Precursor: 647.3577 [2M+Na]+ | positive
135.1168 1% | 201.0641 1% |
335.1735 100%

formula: C19H24N2O2
fragments: 335.1735 C19H24N2NaO2+
rdbe: 9
smiles: Cc1cc(C(=O)N(CCC#N)C23CC4CC(CC(C4)C2)C3)co1
instrument: Bruker timsTOF Pro 2
collision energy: 60 eV
ccs: 257.9
